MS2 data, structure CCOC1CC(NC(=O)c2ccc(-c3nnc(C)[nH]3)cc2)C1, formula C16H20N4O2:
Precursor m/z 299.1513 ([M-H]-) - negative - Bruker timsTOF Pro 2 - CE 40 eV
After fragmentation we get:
227.0943,100; 157.0648,57; 183.0683,7; 299.1513,3; 184.0881,3; 253.1083,2
